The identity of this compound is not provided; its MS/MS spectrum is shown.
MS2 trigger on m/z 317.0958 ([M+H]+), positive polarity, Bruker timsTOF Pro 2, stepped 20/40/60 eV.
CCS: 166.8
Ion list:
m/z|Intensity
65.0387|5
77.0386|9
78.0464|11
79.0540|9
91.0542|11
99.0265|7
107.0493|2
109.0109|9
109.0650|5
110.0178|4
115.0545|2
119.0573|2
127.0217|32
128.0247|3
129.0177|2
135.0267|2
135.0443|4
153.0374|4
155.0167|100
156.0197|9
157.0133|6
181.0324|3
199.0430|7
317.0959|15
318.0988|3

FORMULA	C16H16N2O3S
SMILES	CCOc1ccc(C)cc1S(=O)(=O)n1cnc2ccccc21
